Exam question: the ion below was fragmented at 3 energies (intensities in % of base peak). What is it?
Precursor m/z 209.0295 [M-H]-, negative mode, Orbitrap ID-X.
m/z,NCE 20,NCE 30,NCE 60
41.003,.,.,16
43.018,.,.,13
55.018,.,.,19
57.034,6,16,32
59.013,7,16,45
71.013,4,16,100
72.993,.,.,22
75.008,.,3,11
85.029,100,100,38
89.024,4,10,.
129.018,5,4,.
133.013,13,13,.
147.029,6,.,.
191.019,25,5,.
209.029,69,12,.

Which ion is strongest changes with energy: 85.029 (C4H5O2-) at the low end, 71.013 (C3H3O2-) at the high end.
{"fragments": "191.019 C6H7O7-; 133.013 C4H5O5-; 89.024 C3H5O3-; 85.029 C4H5O2-; 75.008 C2H3O3-; 72.993 C2HO3-; 71.013 C3H3O2-; 59.013 C2H3O2-", "formula": "C6H10O8", "class": "Organic oxygen compounds > Organooxygen compounds", "np_class": "Fatty acids > Fatty Acids and Conjugates > Hydroxy fatty acids", "smiles": "O=C(O)C(O)C(O)C(O)C(O)C(=O)O", "name": "mucic acid"}
